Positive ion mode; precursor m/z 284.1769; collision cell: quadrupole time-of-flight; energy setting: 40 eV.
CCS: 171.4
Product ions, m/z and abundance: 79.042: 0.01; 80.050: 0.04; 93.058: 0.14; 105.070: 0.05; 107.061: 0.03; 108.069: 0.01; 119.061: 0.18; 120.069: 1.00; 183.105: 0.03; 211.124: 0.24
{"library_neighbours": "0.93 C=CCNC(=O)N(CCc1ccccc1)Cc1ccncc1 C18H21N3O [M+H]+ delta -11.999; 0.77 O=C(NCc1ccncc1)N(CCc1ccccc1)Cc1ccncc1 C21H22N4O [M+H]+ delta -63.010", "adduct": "[M+H]+", "formula": "C17H21N3O", "fragments": "211.124 C14H15N2+, 120.069 C7H8N2+, 119.061 C7H7N2+, 105.070 C8H9+, 93.058 C6H7N+, 80.050 C5H6N+", "smiles": "CCNC(=O)N(CCc1ccccc1)Cc1ccncc1"}
